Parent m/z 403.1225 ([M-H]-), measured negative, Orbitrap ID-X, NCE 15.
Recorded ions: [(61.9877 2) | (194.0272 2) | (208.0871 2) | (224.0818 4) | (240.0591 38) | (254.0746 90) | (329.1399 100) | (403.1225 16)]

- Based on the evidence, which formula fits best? C22H20N4O2S
- What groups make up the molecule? amide; methoxy; thioether; benzene ring; pyrazole; pyrimidine
- SMILES: O(C)c1ccc(NC(=O)CSc2cc(C)nc3c(-c4ccccc4)cnn23)cc1
